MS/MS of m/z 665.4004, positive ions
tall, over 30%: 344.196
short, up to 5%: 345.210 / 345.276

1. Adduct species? [2M+Na]+
2. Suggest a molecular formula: C17H27N3O3
3. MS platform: Bruker timsTOF Pro 2
4. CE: 40 eV
5. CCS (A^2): 266.5
